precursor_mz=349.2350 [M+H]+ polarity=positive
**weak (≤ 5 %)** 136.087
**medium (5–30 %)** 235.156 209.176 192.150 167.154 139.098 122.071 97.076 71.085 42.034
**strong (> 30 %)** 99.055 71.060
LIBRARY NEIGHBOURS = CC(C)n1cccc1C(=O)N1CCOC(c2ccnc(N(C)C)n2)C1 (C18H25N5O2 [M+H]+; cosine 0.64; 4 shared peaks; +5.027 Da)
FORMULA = C17H28N6O2
PRECURSOR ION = C17H29N6O2+
GROUPS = amide; lactam; secondary amine; piperazine; pyrazole
SMILES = N1CCNC(CC(=O)NN=Cc2c(C)nn(CCCCC)c2C)C1=O
INSTRUMENT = Orbitrap ID-X
COLLISION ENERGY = 60% (normalized)
